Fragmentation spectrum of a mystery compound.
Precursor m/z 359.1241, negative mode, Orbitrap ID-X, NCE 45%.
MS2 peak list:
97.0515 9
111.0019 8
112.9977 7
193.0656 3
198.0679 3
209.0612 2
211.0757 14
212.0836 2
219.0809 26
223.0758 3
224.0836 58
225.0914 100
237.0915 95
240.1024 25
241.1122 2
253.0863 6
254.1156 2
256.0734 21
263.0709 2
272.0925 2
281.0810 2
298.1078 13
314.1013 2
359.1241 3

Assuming [M-H]-, subtracting the adduct gives 359.1241 + 1.0073 = 360.1314 Da for the neutral.
Got 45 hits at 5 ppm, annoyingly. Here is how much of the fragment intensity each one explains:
C12H21N6O5P +0.8 ppm, 90%
C11H23ClF2N6OS +0.9 ppm, 91%
C18H20N2O6 -2.1 ppm, 92%
C11H17FN8O5 +2.2 ppm, 91%
C9H19F3N8O2S +2.8 ppm, 93%
Parsimony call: C18H20N2O6 (-2.1 ppm, RDBE 10) beats C9H19F3N8O2S, which covers the fragments equally but needs more heteroatom kinds.
Fragment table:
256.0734 C15H12O4-, loss of C3H7N2O2
240.1024 C15H14NO2-, loss of C3H5NO4
237.0915 C16H13O2-, loss of C2H6N2O4
225.0914 C15H13O2-, loss of C3H6N2O4
224.0836 C15H12O2-, loss of C3H7N2O4
What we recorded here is L,L-dityrosine, with formula C18H20N2O6 and SMILES NC(Cc1ccc(O)c(-c2cc(CC(N)C(=O)O)ccc2O)c1)C(=O)O.
